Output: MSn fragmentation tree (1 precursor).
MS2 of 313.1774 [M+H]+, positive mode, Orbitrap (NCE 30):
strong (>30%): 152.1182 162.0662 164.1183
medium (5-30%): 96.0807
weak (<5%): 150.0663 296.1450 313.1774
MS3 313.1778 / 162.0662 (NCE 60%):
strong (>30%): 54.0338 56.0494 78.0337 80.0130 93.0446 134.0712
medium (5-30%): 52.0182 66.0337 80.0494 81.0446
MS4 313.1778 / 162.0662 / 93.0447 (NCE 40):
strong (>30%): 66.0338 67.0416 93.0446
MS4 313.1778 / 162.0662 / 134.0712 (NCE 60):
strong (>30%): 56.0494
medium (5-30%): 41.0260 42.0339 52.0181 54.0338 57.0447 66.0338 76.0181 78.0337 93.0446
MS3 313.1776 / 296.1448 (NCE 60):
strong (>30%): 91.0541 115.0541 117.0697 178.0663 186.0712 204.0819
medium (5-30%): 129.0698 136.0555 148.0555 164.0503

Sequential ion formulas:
C16H21N6O+, minus C8H13N3 gives C8H8N3O+, minus C3H3NO gives C5H5N2+
C16H21N6O+, minus C8H13N3 gives C8H8N3O+, minus CO gives C7H8N3+
Formula	C16H20N6O
Smiles	COc1ccc2[nH]c(CN3CCC(c4ncc[nH]4)CC3)nc2n1
